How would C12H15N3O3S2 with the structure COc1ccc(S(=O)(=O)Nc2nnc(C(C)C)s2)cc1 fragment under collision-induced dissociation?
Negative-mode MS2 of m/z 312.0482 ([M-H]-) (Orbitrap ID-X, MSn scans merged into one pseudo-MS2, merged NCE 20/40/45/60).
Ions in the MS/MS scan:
High (> 30 %):
132.0329 195.9946 211.0180
Mid (5–30 %):
40.0065 87.9737 92.0268 [C6H4O-] 108.0218 312.0475 [C12H14N3O3S2-]
Low (≤ 5 %):
63.9624 [O2S-] 104.0380 171.0122 [C7H7O3S-]
